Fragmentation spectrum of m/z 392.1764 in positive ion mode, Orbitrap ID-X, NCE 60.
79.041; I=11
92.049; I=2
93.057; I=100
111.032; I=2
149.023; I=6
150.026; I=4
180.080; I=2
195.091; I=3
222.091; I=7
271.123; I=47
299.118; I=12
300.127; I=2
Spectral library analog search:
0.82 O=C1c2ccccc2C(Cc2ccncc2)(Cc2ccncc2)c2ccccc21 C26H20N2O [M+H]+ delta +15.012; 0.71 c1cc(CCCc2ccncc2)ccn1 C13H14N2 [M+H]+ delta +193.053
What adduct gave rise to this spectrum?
[M+H]+
Possible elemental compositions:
C26H21N3O (+1.7 ppm), C16H19F2N9O (+2.7 ppm), C10H30ClN9OS2 (-3.1 ppm), C17H28Cl2FN5 (-3.7 ppm), C15H29ClF3N3OS (+4.9 ppm); 49 CHNOPSFCl formulas within 5 ppm
Which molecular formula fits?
C26H21N3O
What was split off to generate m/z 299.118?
C6H7N
Index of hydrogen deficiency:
18
Proper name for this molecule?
Linopirdine
Molecular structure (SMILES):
O=C1N(c2ccccc2)c2ccccc2C1(Cc1ccncc1)Cc1ccncc1
